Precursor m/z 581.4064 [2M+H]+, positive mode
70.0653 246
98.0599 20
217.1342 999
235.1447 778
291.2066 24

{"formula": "C17H26N2O2", "precursor_ion": "C34H53N4O4+", "fragments": "235.1447 C13H19N2O2+; 217.1342 C13H17N2O+; 70.0653 C4H8N+", "diagnostic_ions": "70.0653 = pyrrolinium (proline/pyrrolidine immonium)", "groups": "urea; benzene ring; pyrrolidine", "smiles": "C1CCCN1C(=O)NCc1cccc(COC(C)(C)C)c1", "instrument": "Bruker timsTOF Pro 2", "collision_energy": "40 eV", "ccs": "240.1"}
